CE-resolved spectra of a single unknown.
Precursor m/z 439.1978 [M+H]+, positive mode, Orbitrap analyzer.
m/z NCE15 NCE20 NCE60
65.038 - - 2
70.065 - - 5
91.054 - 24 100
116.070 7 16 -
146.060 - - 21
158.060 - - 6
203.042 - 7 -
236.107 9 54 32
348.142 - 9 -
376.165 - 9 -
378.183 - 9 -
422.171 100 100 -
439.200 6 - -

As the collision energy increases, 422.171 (C23H24N3O5+) gives way to 91.054 (C7H7+) as the dominant ion.
What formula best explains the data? C23H26N4O5
Can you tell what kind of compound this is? Carboxylic acids and derivatives / Amino acids, peptides, and analogues
Proposed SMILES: NC(=O)NCCCC(NC(=O)Cn1ccc2ccc(OCc3ccccc3)cc21)C(=O)O
What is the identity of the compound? EiM08-12174
